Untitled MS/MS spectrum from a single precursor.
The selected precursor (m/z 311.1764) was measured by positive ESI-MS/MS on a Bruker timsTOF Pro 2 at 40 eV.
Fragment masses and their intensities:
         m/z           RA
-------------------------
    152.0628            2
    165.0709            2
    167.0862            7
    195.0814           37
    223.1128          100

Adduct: [M+H]+
Neutral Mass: 310.1681
Precursor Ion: C19H23N2O2+
Fragments: 223.1128 C16H15O+, 195.0814 C14H11O+, 167.0862 C13H11+
Formula: C19H22N2O2
Rdbe: 10
Groups: amide, secondary amine, benzene ring
Smiles: CNCC(=O)NCc1ccc(-c2ccc3c(c2)CCCO3)cc1
